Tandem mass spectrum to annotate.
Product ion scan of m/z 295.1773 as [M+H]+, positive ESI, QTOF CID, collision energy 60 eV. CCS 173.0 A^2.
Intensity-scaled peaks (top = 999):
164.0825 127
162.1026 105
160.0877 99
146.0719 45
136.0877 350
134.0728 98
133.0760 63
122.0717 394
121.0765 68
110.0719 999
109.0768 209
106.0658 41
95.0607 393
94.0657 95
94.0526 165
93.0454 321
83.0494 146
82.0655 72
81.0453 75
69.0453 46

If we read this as [M+H]+, the neutral should be 295.1773 - 1.0073 = 294.1700 Da.
We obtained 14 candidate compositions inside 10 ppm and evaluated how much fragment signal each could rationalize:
C14H22N4O3 +2.8 ppm, 100%
C12H19FN8 -5.6 ppm, 96%
C8H23N8O2P +6.3 ppm, 59%
Scoring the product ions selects C14H22N4O3 (mass error +2.8 ppm, RDBE 6).
Given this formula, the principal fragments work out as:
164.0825 C8H10N3O+, loss of C6H13NO2
136.0877 C7H10N3+, loss of C7H13NO3
122.0717 C6H8N3+, loss of C8H15NO3
110.0719 C5H8N3+, loss of C9H15NO3
109.0768 C6H9N2+, loss of C8H14N2O3
95.0607 C5H7N2+, loss of C9H16N2O3
94.0526 C5H6N2+, loss of C9H17N2O3
93.0454 C5H5N2+, loss of C9H18N2O3
83.0494 C5H7O+, loss of C9H16N4O2
Explained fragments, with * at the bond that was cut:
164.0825 *COCC(*)Nc1ccnc(C)n1
136.0877 *CC(*)Nc1ccnc(C)n1
122.0717 *C(*)Nc1ccnc(C)n1
110.0719 *Nc1ccnc(C)n1
Result: 2-ethoxy-N-[(3S,4S)-3-[(2-methylpyrimidin-4-yl)amino]oxan-4-yl]acetamide | C14H22N4O3 | CCOCC(=O)NC1CCOCC1Nc1ccnc(C)n1
